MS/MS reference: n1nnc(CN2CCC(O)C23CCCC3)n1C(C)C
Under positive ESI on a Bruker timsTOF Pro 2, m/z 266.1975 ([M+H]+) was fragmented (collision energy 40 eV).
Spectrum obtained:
{79.055, 3.3} C6H7+
{81.071, 6.7} C6H9+
{107.086, 2.6} C8H11+
{109.102, 9.5} C8H13+
{125.097, 7.9} C8H13O+
{136.113, 69.5} C9H14N+
{154.123, 100.0} C9H16NO+
